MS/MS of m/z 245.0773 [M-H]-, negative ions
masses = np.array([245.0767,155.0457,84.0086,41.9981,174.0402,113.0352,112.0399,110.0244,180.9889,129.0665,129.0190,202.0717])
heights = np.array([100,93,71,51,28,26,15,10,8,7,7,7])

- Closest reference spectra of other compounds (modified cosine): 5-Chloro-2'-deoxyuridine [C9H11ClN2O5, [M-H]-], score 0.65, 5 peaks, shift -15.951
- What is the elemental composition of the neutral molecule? C9H14N2O6
- Is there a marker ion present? 41.9981 = cyanate
- Class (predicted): Organic oxygen compounds > Organooxygen compounds > Carbohydrates and carbohydrate conjugates
- What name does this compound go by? 5,6-Dihydrouridine
- Deduced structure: O=C1CCN(C2OC(CO)C(O)C2O)C(=O)N1
- Which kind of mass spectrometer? Orbitrap ID-X
- Collision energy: 15% (normalized)
